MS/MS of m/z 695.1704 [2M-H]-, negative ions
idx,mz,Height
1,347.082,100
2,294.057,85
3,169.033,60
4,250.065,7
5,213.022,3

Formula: C15H16N4O4S
Smiles: CCc1ccc(S(=O)(=O)Nc2ccn(CCC#N)n2)cc1C(=O)O
Instrument: Bruker timsTOF Pro 2
Collision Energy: stepped 20/40/60 eV
Ccs: 241.7
